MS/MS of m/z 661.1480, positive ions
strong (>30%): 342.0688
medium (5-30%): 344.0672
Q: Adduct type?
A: [2M+Na]+
Q: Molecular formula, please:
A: C15H14FN3O2S
Q: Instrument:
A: Bruker timsTOF Pro 2
Q: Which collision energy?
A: 20/40/60 eV combined
Q: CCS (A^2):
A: 237.0
